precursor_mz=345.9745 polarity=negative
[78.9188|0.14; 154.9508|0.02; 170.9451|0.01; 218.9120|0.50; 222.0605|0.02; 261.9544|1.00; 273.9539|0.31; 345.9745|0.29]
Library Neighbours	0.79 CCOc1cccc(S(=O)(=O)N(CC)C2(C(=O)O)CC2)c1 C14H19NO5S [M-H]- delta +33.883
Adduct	[M-H]-
Formula	C12H14BrNO4S
Fragments	273.9539 C9H9BrNO2S-, 261.9544 C8H9BrNO2S-, 218.9120 C6H4BrO2S-, 78.9188 Br-
Diagnostic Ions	78.9188 = bromide
Groups	carboxylic acid, sulfonamide, benzene ring, aryl bromide
Smiles	OC(=O)c1ccc(S(=O)(=O)N(CC)C2CC2)c(Br)c1
Name	3-bromo-4-[cyclopropyl(ethyl)sulfamoyl]benzoic acid
Instrument	Bruker timsTOF Pro 2
Collision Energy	20 eV
Ccs	233.4
